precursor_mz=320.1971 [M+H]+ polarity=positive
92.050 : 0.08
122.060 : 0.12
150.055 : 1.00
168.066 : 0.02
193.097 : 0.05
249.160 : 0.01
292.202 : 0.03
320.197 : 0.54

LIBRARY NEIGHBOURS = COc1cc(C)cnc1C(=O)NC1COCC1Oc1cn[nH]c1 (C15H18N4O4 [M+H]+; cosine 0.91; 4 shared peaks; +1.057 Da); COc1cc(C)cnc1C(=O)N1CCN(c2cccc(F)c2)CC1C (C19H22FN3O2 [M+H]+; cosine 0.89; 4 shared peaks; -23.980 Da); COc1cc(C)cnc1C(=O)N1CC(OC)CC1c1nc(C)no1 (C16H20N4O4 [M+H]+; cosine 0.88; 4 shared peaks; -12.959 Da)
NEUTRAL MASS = 319.1896
FORMULA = C17H25N3O3
GROUPS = amide, lactam, methoxy, pyridine, piperazine
SMILES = COc1cc(C)cnc1C(=O)N1CCN(CC(C)C)C(=O)C1C
NAME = 4-(3-methoxy-5-methylpyridine-2-carbonyl)-3-methyl-1-(2-methylpropyl)piperazin-2-one
INSTRUMENT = Bruker timsTOF Pro 2
COLLISION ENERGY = 20 eV
CCS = 179.2
